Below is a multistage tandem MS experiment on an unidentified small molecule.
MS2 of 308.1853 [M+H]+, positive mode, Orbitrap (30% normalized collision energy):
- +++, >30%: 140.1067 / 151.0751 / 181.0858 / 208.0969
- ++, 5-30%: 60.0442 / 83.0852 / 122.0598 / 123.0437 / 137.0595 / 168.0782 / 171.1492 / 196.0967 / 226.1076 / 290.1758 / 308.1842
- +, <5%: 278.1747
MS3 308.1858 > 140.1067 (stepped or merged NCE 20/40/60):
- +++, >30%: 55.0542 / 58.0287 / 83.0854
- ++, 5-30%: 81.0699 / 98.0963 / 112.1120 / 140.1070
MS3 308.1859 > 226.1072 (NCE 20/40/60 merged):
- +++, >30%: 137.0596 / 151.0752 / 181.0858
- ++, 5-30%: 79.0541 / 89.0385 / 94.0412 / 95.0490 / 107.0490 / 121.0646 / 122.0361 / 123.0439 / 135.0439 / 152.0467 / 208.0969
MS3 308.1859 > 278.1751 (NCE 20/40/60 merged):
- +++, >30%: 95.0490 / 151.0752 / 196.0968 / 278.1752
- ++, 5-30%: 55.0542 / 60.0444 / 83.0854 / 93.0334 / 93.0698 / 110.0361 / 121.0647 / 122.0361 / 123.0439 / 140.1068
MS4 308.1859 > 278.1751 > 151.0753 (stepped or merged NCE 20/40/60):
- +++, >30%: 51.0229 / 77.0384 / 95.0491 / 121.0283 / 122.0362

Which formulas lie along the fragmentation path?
C17H26NO4+ -(C9H12O3)-> C8H14NO+
C17H26NO4+ -(C6H10)-> C11H16NO4+
C17H26NO4+ -(CH2O)-> C16H24NO3+ -(C7H13NO)-> C9H11O2+
Formula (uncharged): C17H25NO4. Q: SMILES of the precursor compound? c1cc(CO)cc(OCC)c1OCC(=O)NC1CCCCC1.
